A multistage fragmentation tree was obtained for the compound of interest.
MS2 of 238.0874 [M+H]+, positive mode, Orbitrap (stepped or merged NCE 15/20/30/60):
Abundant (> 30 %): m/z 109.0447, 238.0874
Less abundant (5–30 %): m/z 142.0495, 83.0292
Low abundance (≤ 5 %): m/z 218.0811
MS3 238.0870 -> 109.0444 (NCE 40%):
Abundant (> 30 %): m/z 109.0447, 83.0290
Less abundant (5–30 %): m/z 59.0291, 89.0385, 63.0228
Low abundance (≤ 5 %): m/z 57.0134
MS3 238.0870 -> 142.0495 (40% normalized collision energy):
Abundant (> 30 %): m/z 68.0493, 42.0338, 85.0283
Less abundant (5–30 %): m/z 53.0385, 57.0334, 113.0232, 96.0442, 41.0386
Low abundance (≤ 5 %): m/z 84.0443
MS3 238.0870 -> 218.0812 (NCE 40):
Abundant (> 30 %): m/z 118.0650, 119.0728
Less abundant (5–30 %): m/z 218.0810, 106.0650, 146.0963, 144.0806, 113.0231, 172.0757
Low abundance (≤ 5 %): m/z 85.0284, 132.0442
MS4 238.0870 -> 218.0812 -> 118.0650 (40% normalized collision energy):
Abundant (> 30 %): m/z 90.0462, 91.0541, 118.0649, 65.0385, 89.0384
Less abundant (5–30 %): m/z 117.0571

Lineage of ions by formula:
C12H13FNO3+ -(C5H7NO3)-> C7H6F+
C12H13FNO3+ -(C6H5F)-> C6H8NO3+
C12H13FNO3+ -(FH)-> C12H12NO3+ -(C4H4O3)-> C8H8N+
FORMULA: C12H12FNO3
SMILES: O=C(O)C1CC(=O)N(Cc2ccccc2F)C1
